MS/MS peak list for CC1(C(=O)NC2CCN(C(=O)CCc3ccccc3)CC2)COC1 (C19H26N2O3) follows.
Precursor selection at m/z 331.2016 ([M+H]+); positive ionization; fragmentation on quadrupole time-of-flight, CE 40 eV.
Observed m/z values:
pic 199.145 intensité 0.499; pic 182.118 intensité 0.048; pic 169.134 intensité 0.100; pic 152.107 intensité 0.070; pic 116.071 intensité 0.066; pic 105.070 intensité 0.961;
pic 103.054 intensité 0.044; pic 91.054 intensité 0.188; pic 84.081 intensité 1.000; pic 82.065 intensité 0.032; pic 79.055 intensité 0.048; pic 77.039 intensité 0.048
CCS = 182.7
